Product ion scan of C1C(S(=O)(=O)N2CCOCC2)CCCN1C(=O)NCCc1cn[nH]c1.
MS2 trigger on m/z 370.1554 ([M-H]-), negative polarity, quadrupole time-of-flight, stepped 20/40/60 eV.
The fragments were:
{150.0233, 1.00} [C4H8NO3S-]|{370.1562, 0.62} [C15H24N5O4S-]|{219.1251, 0.55} [C11H15N4O-]|{153.0778, 0.38} [C6H9N4O-]|{204.0698, 0.28} [C8H14NO3S-]|{283.0868, 0.11} [C11H15N4O3S-]|{165.0789, 0.07} [C7H9N4O-]|{136.0515, 0.06} [C6H6N3O-]|{64.9710, 0.05} [HO2S-]|{93.0470, 0.03} [C5H5N2-]|{63.9631, 0.03} [O2S-]|{118.0078, 0.03}|{110.0732, 0.02} [C5H8N3-]
CCS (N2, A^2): 177.9
